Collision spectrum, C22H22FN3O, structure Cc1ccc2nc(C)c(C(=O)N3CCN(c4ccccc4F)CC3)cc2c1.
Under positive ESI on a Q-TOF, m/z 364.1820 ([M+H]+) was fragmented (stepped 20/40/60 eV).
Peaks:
128.0622 : 5
129.0706 : 11
141.0582 : 8
142.0655 : 4 (C10H8N+)
143.0738 : 5
156.0817 : 39
158.0974 : 13
177.0832 : 8 (C10H10FN2+)
184.0767 : 15 (C12H10NO+)
186.0926 : 72 (C12H12NO+)
245.1097 : 3
257.1095 : 7
364.1840 : 100 (C22H23FN3O+)
Ion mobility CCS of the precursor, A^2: 194.6
